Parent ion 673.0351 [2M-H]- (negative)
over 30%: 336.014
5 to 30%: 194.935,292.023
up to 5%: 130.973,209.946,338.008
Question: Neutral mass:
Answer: 337.0209
Question: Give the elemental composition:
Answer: C12H16ClNO4S2
Question: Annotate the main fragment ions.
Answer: 336.014 C12H15ClNO4S2-; 194.935 C5H4ClO2S2-
Question: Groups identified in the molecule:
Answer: carboxylic acid; sulfonamide; piperidine; thiophene; aryl chloride
Question: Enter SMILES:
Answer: Cc1cc(S(=O)(=O)N2CCC(C(=O)O)C(C)C2)sc1Cl
Question: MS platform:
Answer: Bruker timsTOF Pro 2
Question: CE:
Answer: 40 eV
Question: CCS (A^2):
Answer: 233.8
